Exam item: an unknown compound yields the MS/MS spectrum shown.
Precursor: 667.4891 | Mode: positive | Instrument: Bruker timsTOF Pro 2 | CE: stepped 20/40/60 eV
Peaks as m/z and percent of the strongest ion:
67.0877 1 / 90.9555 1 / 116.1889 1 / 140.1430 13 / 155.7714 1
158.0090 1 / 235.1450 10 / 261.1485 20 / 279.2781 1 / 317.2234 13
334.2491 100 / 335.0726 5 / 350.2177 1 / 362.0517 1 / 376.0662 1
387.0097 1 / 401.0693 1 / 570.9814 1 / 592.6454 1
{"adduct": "[2M+H]+", "neutral_mass": "333.2416", "precursor_ion": "C38H63N6O4+", "fragments": "334.2491 C19H32N3O2+; 317.2234 C19H29N2O2+; 140.1430 C9H18N+", "formula": "C19H31N3O2", "rdbe": "6", "groups": "methoxy; secondary amine; urea; benzene ring; piperidine", "smiles": "COc1ccc(CN(C)C(=O)NC2CC(C)(C)NC(C)(C)C2)cc1"}
